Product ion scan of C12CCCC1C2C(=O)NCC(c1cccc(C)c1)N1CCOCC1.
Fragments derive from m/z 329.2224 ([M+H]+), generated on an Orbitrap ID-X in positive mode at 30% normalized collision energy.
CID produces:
[242.1540,0.306]
[218.1176,0.021]
[189.1385,0.023]
[176.0706,0.045]
[134.0961,0.242]
[133.0645,0.023]
[109.0644,1.000]
[81.0695,0.063]
